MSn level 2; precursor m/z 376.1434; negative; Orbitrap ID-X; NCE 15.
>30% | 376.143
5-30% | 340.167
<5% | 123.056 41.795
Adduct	[M+Cl]-
Formula	C19H23N3O3
Groups	methoxy, urea, benzene ring, pyridine
Smiles	COc1ccc(NC(=O)NC(CC2CCOC2)c2ccccc2)cn1
